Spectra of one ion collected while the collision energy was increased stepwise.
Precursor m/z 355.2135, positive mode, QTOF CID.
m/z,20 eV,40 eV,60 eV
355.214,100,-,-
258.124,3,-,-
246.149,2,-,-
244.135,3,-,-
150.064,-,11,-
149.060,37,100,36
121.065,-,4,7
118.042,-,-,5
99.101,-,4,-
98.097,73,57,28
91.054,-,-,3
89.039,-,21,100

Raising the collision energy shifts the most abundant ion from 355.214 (C20H27N4O2+) to 89.039 (C7H5+).
1. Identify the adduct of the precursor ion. [M+H]+
2. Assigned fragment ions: 149.060 C9H9O2+; 98.097 C6H12N+; 89.039 C7H5+
3. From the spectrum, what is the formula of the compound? C20H26N4O2
4. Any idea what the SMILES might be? COCc1ccc(C(=O)N(Cc2cncnc2)C2CCCNCC2)cc1
